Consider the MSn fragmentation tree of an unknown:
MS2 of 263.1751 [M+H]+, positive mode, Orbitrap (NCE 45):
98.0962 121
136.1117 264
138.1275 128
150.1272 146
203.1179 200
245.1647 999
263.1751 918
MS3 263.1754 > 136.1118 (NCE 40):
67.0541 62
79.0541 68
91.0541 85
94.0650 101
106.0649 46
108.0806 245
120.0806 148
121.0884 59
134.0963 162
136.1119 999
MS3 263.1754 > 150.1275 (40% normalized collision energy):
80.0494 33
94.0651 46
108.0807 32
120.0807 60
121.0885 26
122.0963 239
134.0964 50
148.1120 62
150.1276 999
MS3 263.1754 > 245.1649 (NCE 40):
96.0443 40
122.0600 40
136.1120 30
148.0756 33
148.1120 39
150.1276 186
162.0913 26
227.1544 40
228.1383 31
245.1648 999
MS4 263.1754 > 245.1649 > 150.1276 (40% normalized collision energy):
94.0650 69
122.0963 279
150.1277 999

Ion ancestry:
C15H23N2O2+ -(C6H9NO2)-> C9H14N+
C15H23N2O2+ -(C5H7NO2)-> C10H16N+
C15H23N2O2+ -(H2O)-> C15H21N2O+ -(C5H5NO)-> C10H16N+
- Formula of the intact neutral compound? C15H22N2O2
- Compound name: Oxysophocarpine
- Best-matching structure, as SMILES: O=C1C=CCC2C3CCC[N+]4([O-])CCCC(CN12)C34
